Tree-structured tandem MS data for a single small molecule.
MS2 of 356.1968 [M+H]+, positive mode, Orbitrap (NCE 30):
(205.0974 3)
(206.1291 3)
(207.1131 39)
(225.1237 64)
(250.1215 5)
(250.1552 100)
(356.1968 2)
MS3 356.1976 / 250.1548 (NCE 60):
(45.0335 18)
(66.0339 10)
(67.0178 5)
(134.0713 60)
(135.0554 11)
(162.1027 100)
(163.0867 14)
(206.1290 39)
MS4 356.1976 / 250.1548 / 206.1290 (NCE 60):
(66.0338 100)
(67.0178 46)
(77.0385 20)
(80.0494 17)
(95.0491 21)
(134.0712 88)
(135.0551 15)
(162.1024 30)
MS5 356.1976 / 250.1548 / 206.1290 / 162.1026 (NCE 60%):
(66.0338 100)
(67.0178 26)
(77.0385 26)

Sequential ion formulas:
C20H26N3O3+, minus C7H6O gives C13H20N3O2+, minus C2H4O gives C11H16N3O+, minus C2H4O gives C9H12N3+
{"formula": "C20H25N3O3", "smiles": "CCn1nc(C(=O)N2CCOc3ccccc3C2)c2c1C(C)OC(C)C2"}
